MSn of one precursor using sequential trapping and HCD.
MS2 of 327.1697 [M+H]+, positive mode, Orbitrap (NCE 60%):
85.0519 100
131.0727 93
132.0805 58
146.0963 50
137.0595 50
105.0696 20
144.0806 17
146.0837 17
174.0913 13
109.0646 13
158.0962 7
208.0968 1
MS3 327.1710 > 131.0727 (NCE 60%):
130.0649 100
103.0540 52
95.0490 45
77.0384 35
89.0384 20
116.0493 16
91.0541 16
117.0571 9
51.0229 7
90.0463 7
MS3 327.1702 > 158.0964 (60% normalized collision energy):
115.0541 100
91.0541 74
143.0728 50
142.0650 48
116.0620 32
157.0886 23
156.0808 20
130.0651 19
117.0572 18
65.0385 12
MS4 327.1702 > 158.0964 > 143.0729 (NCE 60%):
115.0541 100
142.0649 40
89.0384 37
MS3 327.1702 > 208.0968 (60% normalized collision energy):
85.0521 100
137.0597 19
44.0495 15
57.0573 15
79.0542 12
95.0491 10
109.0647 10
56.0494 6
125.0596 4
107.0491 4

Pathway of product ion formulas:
C19H23N2O3+ -(C10H14NO3)-> C9H9N+
C19H23N2O3+ -(C8H11NO3)-> C11H12N+ -(CH3)-> C10H9N+
C19H23N2O3+ -(C8H9N)-> C11H14NO3+
{"formula": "C19H22N2O3", "smiles": "COc1cccc(OCC(=O)N2CCN(C)c3ccccc3C2)c1"}
